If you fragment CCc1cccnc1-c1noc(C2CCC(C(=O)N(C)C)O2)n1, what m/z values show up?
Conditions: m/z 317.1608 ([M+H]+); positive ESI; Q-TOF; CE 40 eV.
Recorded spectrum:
MZ	int [%]	Ion
114.092	100.0	C6H12NO+
148.088	54.4	C8H10N3+
142.087	24.9	C7H12NO2+
72.046	24.3	C3H6NO+
131.061	24.2
133.064	7.5
106.066	4.6	C7H8N+
97.029	3.6	C5H5O2+
69.035	3.5	C4H5O+
98.061	3.2	C5H8NO+
198.103	2.9	C12H12N3+
104.050	2.2	C7H6N+
183.080	2.1
